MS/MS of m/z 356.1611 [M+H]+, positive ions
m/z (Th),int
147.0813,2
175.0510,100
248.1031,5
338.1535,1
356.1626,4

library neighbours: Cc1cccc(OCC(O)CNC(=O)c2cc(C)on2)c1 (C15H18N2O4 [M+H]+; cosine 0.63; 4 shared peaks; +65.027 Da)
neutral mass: 355.1532
formula: C19H21N3O4
fragments: 248.1031 C12H14N3O3+, 175.0510 C9H7N2O2+
groups: amide; alcohol; benzene ring; imidazole
smiles: Cc1cccc(OCC(O)CNC(=O)c2ccc3c(c2)[nH]c(=O)n3C)c1
instrument: Bruker timsTOF Pro 2
collision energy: 20 eV
ccs: 191.6
